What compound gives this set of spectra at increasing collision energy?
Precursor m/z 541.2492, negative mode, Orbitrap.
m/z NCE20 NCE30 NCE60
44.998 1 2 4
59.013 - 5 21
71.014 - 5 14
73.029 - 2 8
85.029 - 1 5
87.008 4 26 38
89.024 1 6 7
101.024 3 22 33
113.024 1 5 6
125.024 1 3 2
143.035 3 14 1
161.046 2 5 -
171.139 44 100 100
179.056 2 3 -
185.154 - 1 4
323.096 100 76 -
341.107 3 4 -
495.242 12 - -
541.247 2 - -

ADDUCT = [M+HCOO]-
FORMULA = C22H40O12
SMILES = C1(O)C(COC(=O)CCCCCCC(C)C)OC(OC2OC(CO)C(O)C(O)C2O)C(O)C1O
